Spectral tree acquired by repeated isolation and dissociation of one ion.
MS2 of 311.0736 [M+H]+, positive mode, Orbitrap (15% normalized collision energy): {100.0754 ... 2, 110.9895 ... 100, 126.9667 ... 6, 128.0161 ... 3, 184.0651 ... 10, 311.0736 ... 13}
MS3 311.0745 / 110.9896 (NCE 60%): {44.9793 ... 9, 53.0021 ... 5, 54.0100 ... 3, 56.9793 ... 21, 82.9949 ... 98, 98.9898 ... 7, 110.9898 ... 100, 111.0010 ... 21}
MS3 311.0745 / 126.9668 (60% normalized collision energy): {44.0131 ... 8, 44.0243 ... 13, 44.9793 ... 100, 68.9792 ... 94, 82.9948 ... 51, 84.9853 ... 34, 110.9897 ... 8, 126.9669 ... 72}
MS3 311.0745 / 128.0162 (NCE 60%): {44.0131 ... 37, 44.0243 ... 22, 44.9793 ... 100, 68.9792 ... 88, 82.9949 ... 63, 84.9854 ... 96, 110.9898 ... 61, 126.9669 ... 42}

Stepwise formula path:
C11H15N6OS2+, minus C6H12N6S gives C5H3OS+
C11H15N6OS2+, minus C6H9N5S gives C5H6NOS+
1. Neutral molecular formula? C11H14N6OS2
2. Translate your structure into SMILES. CCCCn1nnc(NC(=S)NC(=O)c2cccs2)n1
